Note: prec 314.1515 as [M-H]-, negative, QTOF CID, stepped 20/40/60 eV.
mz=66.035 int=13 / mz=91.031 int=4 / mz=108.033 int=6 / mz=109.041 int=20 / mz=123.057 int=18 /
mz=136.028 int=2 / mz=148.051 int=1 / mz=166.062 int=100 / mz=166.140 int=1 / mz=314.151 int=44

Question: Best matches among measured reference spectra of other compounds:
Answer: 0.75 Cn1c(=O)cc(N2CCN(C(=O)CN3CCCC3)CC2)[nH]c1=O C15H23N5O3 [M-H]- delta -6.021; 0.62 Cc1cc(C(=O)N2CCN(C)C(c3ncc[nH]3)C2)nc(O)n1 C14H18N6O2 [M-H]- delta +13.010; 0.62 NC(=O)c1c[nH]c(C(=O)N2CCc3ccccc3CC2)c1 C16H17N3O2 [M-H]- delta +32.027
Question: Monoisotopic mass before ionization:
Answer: 315.1583
Question: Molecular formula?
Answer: C17H21N3O3
Question: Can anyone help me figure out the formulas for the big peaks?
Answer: 166.062 C7H8N3O2-, 123.057 C6H7N2O-, 109.041 C5H5N2O-
Question: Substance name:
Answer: N2-[1-(4-methoxyphenyl)propan-2-yl]-N2-methyl-1H-pyrrole-2,4-dicarboxamide
Question: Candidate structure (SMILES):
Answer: COc1ccc(CC(C)N(C)C(=O)c2cc(C(N)=O)c[nH]2)cc1
